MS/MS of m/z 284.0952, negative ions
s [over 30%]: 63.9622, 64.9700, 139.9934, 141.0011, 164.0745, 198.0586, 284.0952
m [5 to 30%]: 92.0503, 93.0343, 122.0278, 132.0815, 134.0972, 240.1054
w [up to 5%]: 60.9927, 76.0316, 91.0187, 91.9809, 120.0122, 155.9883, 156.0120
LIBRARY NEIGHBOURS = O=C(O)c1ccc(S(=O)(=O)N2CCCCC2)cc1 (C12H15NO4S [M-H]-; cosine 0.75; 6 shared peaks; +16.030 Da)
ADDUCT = [M-H]-
NEUTRAL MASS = 285.1035
CANDIDATE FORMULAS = C10H17F2NO6 (+0.3 ppm), C14H20FNS2 (+1.3 ppm), C11H21F2NOS2 (-2.8 ppm), C13H19NO4S (-3.5 ppm), C11H13F2N5O2 (-4.4 ppm); 14 CHNOPSFCl formulas within 5 ppm
FORMULA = C13H19NO4S
FRAGMENTS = 198.0586 C9H12NO2S-; 141.0011 C6H5O2S-; 139.9934 C6H4O2S-; 64.9700 HO2S-; 63.9622 O2S-
GROUPS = carboxylic acid, sulfonamide, benzene ring
SMILES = CCCN(CCC)S(=O)(=O)c1ccc(C(=O)O)cc1
NAME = probenecid
INSTRUMENT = Orbitrap ID-X, MSn scans merged into one pseudo-MS2
COLLISION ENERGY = stepped or merged NCE 20/30/40/60
